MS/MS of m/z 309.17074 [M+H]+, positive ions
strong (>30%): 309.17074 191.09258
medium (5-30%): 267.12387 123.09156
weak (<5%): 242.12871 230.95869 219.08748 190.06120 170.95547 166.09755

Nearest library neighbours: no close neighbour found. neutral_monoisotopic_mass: 308.1637. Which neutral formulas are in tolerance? C18H20N4O (-0.8 ppm), C13H20F4N4 (+3.4 ppm), C17H24O5 (+3.5 ppm); 13 CHNOPSFCl formulas within 5 ppm. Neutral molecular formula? C18H20N4O. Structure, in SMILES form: C1CCn2c(-c3nc(CC(C)c4ccccc4)no3)cnc2C1. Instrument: Orbitrap ID-X. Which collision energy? NCE 20%.
